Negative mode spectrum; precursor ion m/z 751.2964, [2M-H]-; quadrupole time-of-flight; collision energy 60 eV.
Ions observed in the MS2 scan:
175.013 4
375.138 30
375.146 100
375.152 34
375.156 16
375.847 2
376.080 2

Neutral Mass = 376.1535
Formula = C21H20N4O3
Precursor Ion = C42H39N8O6-
Fragments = 375.146 C21H19N4O3-
